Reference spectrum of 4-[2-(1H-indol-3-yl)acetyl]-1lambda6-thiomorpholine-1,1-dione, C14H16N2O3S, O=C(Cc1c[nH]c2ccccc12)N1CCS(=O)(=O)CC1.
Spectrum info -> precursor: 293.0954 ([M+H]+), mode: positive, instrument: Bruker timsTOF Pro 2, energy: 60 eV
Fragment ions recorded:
130.0657[1000] <C9H8N+>
128.0502[60] <C9H6N+>
103.0546[232]
77.0388[153] <C6H5+>
Ion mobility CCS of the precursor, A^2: 168.1
